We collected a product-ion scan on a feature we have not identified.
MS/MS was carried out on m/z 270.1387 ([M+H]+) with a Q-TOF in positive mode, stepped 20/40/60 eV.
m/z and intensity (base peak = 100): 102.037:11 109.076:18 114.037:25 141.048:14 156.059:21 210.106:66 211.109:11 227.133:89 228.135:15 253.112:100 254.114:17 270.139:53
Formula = C11H19N5OS
Smiles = CC(C)c1nsc(NC2CCCN(C(N)=O)C2)n1
Name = 3-{[3-(propan-2-yl)-1,2,4-thiadiazol-5-yl]amino}piperidine-1-carboxamide
